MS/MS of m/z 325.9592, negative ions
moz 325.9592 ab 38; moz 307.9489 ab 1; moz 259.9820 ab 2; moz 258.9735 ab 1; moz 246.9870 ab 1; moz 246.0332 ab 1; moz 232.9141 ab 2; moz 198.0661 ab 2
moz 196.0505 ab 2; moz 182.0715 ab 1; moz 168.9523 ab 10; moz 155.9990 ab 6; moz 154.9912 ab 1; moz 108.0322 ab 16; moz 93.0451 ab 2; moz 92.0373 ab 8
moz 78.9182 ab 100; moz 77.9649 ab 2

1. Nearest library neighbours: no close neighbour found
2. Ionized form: [M-H]-
3. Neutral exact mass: 326.9677
4. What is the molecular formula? C11H10BrN3O2S
5. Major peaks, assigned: 168.9523 C6H4BrN-; 155.9990 C5H4N2O2S-; 92.0373 C5H4N2-; 78.9182 Br-
6. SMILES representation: NS(=O)(=O)c1cnccc1Nc1cccc(Br)c1
7. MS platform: Orbitrap ID-X
8. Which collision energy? NCE 45
